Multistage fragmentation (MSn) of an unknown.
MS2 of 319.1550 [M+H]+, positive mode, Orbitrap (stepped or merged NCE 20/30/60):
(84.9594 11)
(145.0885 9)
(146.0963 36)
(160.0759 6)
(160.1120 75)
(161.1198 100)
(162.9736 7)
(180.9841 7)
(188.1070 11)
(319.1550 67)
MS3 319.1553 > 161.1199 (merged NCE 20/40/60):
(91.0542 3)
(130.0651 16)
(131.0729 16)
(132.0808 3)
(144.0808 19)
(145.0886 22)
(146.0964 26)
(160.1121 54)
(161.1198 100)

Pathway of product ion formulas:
C19H19N4O+ -(C8H4N3O)-> C11H15N+
Formula	C19H18N4O
Smiles	c1ccc2nnc(C(=O)N3CCCc4cc(C)cc(C)c43)nc2c1
